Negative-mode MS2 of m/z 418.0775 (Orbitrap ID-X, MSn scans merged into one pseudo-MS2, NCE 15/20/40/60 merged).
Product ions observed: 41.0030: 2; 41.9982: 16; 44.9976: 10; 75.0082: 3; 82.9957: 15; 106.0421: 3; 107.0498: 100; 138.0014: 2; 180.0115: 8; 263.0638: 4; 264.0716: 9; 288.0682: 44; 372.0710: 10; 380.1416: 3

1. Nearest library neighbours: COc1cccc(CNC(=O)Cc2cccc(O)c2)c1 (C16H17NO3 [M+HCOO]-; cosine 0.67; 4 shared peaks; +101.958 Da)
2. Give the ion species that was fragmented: [M+HCOO]-
3. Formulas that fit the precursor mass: C13H24ClNO5S2 (+2.3 ppm), C19H19NO3S2 (-3.6 ppm), C11H21ClFN5O2S2 (-4.4 ppm); 70 CHNOPSFCl formulas within 5 ppm
4. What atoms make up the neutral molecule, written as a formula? C19H19NO3S2
5. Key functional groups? amide; alcohol; benzene ring; thiophene
6. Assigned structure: c1ccsc1C(O)(CNC(=O)COc1ccccc1C)c1cccs1
